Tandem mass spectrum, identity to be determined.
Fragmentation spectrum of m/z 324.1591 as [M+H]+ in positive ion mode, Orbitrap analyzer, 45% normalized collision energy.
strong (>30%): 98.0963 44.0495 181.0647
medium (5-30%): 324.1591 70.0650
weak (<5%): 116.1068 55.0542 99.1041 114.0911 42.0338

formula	C20H21NO3
smiles	CN1CCC(OC(=O)C2c3ccccc3Oc3ccccc32)CC1
